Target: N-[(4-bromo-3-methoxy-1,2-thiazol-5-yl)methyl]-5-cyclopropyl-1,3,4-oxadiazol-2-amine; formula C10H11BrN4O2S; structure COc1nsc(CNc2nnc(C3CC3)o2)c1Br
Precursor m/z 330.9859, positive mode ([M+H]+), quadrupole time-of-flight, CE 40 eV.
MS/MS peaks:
abundant [over 30%]: [205.927 [C5H5BrNOS+]]
less abundant [5 to 30%]: [69.988,84.004,111.986 [C4H2NOS+],127.009,148.906]
low abundance [up to 5%]: [96.998 [C4H3NS+],99.014 [C4H5NS+],122.890,175.916 [C4H3BrNS+],176.923 [C4H4BrNS+],190.904]
Collision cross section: 163.3
